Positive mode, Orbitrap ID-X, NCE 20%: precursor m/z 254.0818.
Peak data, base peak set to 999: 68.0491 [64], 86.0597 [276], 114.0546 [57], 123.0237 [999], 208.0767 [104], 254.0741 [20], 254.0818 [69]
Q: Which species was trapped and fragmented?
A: [M+H]+
Q: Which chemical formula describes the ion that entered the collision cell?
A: C12H13FNO4+
Q: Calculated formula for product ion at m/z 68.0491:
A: C4H6N+
Q: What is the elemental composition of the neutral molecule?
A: C12H12FNO4
Q: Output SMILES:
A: O=C(O)C1CC(O)CN1C(=O)c1ccc(F)cc1
